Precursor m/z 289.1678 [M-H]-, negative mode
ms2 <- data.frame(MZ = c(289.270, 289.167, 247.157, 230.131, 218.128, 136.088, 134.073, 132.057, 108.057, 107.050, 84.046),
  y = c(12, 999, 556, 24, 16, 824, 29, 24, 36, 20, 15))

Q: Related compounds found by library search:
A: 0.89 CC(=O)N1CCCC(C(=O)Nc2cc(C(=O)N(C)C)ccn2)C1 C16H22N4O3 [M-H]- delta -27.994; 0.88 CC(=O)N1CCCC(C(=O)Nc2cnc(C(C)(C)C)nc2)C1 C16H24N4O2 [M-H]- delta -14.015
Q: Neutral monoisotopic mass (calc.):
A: 290.1743
Q: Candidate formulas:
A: C8H22N10S (+0.4 ppm), C12H23FN4O3 (-1.2 ppm), C15H22N4O2 (+2.8 ppm), C10H22F4N4O (+7.2 ppm), C10H20F2N8 (-9.7 ppm); 12 CHNOPSFCl formulas within 10 ppm
Q: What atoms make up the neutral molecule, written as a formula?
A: C15H22N4O2
Q: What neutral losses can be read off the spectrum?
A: C2H2O (ketene) to 247.157
Q: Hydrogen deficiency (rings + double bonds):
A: 7
Q: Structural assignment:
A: CC(=O)N1CCCC(C(=O)Nc2nccnc2C(C)C)C1
Q: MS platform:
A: Bruker timsTOF Pro 2
Q: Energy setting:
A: 20/40/60 eV combined
Q: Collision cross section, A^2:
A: 173.1
